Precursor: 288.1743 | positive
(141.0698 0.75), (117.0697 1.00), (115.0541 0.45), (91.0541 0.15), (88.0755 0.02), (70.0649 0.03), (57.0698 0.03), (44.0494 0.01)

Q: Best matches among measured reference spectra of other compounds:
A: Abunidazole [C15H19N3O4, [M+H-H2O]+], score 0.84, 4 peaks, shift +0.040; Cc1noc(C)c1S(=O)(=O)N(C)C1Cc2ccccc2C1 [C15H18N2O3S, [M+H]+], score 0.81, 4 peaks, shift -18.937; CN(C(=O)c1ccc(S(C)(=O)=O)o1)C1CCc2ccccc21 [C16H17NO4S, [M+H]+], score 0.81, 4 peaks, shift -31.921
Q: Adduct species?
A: [M+H]+
Q: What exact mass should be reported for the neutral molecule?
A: 287.1674
Q: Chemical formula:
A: C21H21N
Q: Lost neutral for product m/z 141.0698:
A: C10H13N
Q: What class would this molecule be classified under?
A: Benzenoids > Naphthalenes
Q: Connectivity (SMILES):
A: C(C=Cc1ccccc1)N(C)Cc1cccc2ccccc12
Q: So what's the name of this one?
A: Naftifine
Q: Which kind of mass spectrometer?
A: Orbitrap ID-X
Q: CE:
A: 60% (normalized)
